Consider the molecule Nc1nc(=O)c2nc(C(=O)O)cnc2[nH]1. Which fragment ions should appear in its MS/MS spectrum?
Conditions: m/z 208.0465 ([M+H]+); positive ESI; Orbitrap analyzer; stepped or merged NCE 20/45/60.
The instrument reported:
strong (>30%): 164.0565 180.0515 208.0464
medium (5-30%): 43.0289 67.0288 68.0128 80.0240 92.0241 107.0349 108.0190 119.0349 122.0345 134.0458 135.0299 137.0456 165.0406
